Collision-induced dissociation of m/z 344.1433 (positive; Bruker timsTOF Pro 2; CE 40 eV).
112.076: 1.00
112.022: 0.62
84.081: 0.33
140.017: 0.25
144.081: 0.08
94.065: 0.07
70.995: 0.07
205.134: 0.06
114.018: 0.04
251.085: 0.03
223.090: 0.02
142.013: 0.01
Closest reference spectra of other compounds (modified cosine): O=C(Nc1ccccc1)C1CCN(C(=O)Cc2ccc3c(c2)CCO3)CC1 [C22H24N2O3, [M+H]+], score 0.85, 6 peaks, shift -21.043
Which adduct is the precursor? [M+H]+
exact_mass_neutral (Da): 343.1354
Molecular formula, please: C18H21N3O2S
Annotate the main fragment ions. 205.134 C12H17N2O+, 144.081 C10H10N+, 140.017 C6H6NOS+, 112.076 C6H10NO+, 112.022 C5H6NS+, 94.065 C6H8N+, 84.081 C5H10N+
Signature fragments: 84.081 = tetrahydropyridinium (piperidine type)
What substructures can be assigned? amide, benzene ring, piperidine, thiazole
Top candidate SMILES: Cc1nc(CC(=O)N2CCC(C(=O)Nc3ccccc3)CC2)cs1
